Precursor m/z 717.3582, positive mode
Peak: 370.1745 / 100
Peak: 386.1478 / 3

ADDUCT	[2M+Na]+
FORMULA	C18H25N3O4
PRECURSOR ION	C36H50N6NaO8+
FRAGMENTS	370.1745 C18H25N3NaO4+
INSTRUMENT	Bruker timsTOF Pro 2
COLLISION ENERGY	40 eV
CCS	270.7
